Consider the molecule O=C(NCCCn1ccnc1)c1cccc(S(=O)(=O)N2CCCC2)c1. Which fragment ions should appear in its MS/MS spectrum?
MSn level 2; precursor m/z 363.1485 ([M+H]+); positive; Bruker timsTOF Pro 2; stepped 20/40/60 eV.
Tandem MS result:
big peaks (over 30%): 295.112,363.149,238.054 | mid-size peaks (5 to 30%): 105.035,168.996,121.029,190.087,161.084,162.092 | small peaks (up to 5%): 104.027,77.040,120.021,178.087,160.077
CCS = 179.4
